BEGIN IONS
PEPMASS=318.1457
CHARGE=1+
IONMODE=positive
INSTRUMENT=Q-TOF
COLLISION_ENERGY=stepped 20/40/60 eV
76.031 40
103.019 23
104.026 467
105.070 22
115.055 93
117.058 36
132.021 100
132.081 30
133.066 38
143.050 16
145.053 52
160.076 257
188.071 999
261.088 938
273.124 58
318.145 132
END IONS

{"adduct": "[M+H]+", "formula": "C16H19N3O4", "smiles": "NC(=O)C1CN(C(=O)c2ccc(C(=O)NC3CC3)cc2)CCO1"}
